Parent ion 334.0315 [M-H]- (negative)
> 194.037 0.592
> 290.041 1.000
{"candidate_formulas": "C11H11F2N3O5S (+0.1 ppm), C8H16Cl2FN5O2S (+0.6 ppm), C16H14ClNO3S (+1.4 ppm), C19H7F2NO3 (-1.9 ppm), C7H10F4N5O4P (-5.6 ppm); 98 CHNOPSFCl formulas within 10 ppm", "formula": "C16H14ClNO3S", "neutral_losses": "CO2 (carbon dioxide) to 290.041", "smiles": "O=C(O)c1ccc(CNC(=O)C2(c3cccc(Cl)c3)CC2)s1", "instrument": "Bruker timsTOF Pro 2", "collision_energy": "stepped 20/40/60 eV", "ccs": "193.8"}
